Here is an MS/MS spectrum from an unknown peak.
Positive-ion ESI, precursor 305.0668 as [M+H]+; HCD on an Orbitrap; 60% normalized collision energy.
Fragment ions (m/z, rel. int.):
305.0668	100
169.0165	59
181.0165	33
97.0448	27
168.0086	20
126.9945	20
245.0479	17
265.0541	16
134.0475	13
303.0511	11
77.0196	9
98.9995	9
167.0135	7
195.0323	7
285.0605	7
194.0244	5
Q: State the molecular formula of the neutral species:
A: C13H12ClF3N2O
Q: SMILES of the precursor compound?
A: FC(F)(F)C1CCN(c2nc3ccc(Cl)cc3o2)CC1
